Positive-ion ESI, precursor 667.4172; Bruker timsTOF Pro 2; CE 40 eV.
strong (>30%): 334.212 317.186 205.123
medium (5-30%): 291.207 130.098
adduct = [2M+H]+
neutral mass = 333.2052
formula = C18H27N3O3
fragments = 334.212 C18H28N3O3+; 317.186 C18H25N2O3+; 291.207 C17H27N2O2+; 205.123 C13H17O2+; 130.098 C5H12N3O+
smiles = NC(=O)N1CCC(NC(=O)c2cc(C(C)C)cc(C(C)C)c2O)C1
